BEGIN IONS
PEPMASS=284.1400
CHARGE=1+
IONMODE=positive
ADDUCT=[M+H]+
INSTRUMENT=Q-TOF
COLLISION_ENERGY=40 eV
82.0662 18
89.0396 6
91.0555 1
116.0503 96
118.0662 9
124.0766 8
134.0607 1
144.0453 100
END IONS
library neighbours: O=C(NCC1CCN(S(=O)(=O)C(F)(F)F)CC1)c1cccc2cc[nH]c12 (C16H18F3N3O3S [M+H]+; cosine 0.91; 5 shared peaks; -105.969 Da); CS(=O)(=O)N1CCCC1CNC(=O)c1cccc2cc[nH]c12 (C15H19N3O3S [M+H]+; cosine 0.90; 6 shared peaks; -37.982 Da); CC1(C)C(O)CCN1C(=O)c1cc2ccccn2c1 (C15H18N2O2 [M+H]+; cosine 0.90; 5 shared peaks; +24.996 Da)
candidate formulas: C11H20F3N3S (-1.0 ppm), C16H17N3O2 (+2.3 ppm), C10H19F2N3O4 (-5.8 ppm), C9H14FN9O (+7.7 ppm), C12H23ClFNO3 (-8.2 ppm); 20 CHNOPSFCl formulas within 10 ppm
formula: C16H17N3O2
groups: amide, benzene ring, indole
smiles: Cc1noc(C)c1CCNC(=O)c1cccc2[nH]ccc12
